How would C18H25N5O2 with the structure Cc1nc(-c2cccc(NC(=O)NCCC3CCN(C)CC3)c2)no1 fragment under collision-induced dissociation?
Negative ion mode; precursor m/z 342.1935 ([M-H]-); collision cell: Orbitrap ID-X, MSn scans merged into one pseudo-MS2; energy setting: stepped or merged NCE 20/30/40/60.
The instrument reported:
132.057:100 83.025:43 174.067:36 41.014:25 90.035:7 91.030:5 65.014:3 342.193:3
